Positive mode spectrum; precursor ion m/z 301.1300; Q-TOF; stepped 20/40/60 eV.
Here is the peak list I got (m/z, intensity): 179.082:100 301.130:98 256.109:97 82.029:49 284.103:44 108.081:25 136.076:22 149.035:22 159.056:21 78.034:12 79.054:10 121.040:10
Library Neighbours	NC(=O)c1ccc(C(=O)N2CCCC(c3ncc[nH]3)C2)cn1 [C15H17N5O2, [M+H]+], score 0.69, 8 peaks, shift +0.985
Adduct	[M+H]+
Formula	C15H16N4O3
Neutral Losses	H3N (ammonia) to 284.103, CH3NO (formamide (or NH3 + CO)) to 256.109
Rdbe	10
Groups	amide; pyridine; pyrrolidine
Smiles	Cc1cc(C2CCCN2C(=O)c2ccc(C(N)=O)nc2)on1
